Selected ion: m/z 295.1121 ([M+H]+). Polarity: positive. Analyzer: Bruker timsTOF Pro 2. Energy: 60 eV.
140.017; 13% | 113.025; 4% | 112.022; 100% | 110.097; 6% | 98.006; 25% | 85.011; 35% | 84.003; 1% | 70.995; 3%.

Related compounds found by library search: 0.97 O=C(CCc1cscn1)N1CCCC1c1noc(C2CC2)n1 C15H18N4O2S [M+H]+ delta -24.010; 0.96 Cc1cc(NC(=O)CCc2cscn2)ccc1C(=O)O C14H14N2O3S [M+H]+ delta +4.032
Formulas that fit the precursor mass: C14H15F5O (+1.8 ppm), C14H18N2O3S (+3.4 ppm), C6H14F4N6O3 (-5.2 ppm), C14H18F4S (-5.8 ppm); 38 CHNOPSFCl formulas within 10 ppm
Give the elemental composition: C14H18N2O3S
Annotated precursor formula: C14H19N2O3S+
Compute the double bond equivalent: 7
Proper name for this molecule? 2-[3-(1,3-thiazol-4-yl)propanoyl]-octahydrocyclopenta[c]pyrrole-1-carboxylic acid
Structure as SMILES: O=C(O)C1C2CCCC2CN1C(=O)CCc1cscn1
